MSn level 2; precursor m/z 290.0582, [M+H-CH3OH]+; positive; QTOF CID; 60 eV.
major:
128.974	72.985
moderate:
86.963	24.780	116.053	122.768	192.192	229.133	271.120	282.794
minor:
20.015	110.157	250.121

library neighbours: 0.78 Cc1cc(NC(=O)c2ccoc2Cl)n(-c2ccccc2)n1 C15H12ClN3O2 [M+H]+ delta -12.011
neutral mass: 321.0768
candidate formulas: C16H16ClNO4 (+1.1 ppm), C14H12F5NO2 (-5.2 ppm), C6H15Cl2F2N9 (-7.5 ppm), C10H14F2N5O3P (-9.6 ppm); 73 CHNOPSFCl formulas within 10 ppm
formula: C16H16ClNO4
precursor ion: C15H13ClNO3+
smiles: COC(=O)CCN(C(=O)c1ccoc1Cl)c1ccccc1C
